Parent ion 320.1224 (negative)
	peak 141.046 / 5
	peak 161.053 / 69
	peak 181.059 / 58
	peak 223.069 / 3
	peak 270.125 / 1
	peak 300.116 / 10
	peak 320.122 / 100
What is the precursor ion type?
[M-H]-
Neutral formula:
C16H17F2N3O2
Structural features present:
amide, lactam, benzene ring, indole
Structure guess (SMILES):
O=C(CC1CCCC(=O)N1)Nc1ccc2ccn(C(F)F)c2c1
Which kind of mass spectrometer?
Bruker timsTOF Pro 2
Collision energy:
20/40/60 eV combined
CCS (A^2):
178.2
